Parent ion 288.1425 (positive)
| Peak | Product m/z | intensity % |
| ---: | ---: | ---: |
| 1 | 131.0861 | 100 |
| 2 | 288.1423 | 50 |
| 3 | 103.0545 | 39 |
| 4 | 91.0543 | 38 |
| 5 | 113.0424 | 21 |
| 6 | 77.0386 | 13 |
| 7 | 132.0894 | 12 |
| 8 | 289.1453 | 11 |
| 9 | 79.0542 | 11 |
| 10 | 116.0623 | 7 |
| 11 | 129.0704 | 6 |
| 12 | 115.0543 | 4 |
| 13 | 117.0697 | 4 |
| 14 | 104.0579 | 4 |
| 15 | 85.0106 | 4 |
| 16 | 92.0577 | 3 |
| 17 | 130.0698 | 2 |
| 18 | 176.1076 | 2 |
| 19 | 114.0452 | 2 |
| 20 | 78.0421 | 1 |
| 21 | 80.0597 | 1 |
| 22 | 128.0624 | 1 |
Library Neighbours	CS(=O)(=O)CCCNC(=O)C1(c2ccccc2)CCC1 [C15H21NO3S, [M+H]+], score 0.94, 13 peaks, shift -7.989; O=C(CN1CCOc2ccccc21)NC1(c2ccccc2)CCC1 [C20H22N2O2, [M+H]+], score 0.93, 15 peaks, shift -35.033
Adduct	[M+H-H2O]+
Candidate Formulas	C11H22F3NO5 (+2.6 ppm), C17H23NO2S (+2.7 ppm), C12H24ClN5S (+5.6 ppm), C9H19F4N5O2 (-5.6 ppm); 23 CHNOPSFCl formulas within 10 ppm
Formula	C17H23NO2S
Precursor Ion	C17H22NOS+
Name	N-[(4-hydroxythian-4-yl)methyl]-1-phenylcyclobutane-1-carboxamide
Smiles	O=C(NCC1(O)CCSCC1)C1(c2ccccc2)CCC1
Instrument	Bruker timsTOF Pro 2
Collision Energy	20/40/60 eV combined
Ccs	167.8
